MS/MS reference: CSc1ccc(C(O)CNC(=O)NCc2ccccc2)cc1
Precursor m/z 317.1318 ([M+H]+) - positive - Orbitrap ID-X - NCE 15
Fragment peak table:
166.068 (100) <C9H12NS+>, 299.121 (38) <C17H19N2OS+>
91.054 (18) <C7H7+>
